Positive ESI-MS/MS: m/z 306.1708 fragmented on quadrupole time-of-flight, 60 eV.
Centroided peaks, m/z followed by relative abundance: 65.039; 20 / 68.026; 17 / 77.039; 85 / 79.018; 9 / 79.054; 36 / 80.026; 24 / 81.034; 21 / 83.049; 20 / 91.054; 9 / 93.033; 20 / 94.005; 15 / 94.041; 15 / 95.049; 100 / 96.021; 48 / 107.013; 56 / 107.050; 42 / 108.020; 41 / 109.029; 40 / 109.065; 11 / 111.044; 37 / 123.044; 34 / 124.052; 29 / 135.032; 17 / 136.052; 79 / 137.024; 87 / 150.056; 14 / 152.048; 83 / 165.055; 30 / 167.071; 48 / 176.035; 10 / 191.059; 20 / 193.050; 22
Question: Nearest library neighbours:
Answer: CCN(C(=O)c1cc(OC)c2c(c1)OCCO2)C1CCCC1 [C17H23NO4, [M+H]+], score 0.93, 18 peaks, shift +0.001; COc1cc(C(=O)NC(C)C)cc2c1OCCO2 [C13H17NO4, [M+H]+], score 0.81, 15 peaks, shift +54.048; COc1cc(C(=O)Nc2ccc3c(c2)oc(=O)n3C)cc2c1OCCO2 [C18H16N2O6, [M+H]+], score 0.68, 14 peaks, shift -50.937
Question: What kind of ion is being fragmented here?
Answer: [M+H]+
Question: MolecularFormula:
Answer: C17H23NO4
Question: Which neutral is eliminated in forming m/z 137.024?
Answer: C10H19NO
Question: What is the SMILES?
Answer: COc1cc(C(=O)N(C)C2CCCCC2)cc2c1OCCO2
Question: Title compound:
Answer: N-cyclohexyl-8-methoxy-N-methyl-2,3-dihydro-1,4-benzodioxine-6-carboxamide
